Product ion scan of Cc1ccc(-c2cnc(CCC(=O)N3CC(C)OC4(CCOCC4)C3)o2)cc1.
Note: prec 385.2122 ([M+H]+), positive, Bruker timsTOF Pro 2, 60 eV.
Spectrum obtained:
91.0549 7
115.0552 11
117.0706 100
119.0500 5
131.0862 5
172.0764 34
186.0920 2
214.0869 2
